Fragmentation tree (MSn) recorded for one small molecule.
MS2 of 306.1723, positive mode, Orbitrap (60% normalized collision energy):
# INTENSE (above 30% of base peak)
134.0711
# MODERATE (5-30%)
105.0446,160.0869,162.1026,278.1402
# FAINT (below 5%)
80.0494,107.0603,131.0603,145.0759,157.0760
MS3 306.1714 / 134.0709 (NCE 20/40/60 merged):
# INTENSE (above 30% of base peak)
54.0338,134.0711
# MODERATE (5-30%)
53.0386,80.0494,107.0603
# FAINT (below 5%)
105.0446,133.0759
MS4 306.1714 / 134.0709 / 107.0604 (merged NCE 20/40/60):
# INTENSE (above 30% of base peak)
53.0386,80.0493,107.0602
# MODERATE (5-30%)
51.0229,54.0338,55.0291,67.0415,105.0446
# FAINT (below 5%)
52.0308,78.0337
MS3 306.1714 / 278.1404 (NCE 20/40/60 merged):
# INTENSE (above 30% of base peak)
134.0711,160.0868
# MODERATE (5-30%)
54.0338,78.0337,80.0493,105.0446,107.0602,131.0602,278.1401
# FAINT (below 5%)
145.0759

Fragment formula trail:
C18H20N5+, minus C11H12N2 gives C7H8N3+, minus CHN gives C6H7N2+
C18H20N5+, minus C2H4 gives C16H16N5+
Adduct	[M+H]+
Formula	C18H19N5
Smiles	c1(N2CC(n3cnc4ccccc43)C2)cc(C2CCC2)ncn1
